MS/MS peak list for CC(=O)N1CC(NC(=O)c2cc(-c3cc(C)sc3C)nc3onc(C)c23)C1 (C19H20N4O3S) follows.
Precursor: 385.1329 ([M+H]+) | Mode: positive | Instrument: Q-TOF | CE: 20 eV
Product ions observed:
74.0606 = 0.029 | 116.0708 = 0.173 | 270.0707 = 0.022 | 271.0532 = 0.074 | 288.0806 = 0.226 | 312.0808 = 0.115 | 314.0939 = 0.034 | 326.0962 = 0.205 | 343.1232 = 0.289 | 344.1113 = 0.244 | 385.1329 = 1.000
Collision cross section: 197.0
